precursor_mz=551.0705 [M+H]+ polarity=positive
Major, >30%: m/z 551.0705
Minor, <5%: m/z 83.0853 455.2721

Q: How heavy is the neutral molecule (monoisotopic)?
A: 550.0634
Q: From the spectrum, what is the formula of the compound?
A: C21H23BrN6O5S
Q: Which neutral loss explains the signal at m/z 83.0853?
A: C15H13BrN6O5S
Q: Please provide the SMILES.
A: NS(=O)(=O)OCC1CC(Nc2ncncc2C(=O)c2ccn(Cc3cccc(Br)c3)n2)CC1O
Q: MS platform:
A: Orbitrap ID-X
Q: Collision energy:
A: NCE 20
